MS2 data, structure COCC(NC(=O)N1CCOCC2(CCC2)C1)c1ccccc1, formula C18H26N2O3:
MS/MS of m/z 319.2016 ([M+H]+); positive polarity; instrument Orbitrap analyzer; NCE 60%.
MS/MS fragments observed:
81.070   100
79.054   39
103.054   38
70.028   35
44.049   22
105.069   16
88.039   9
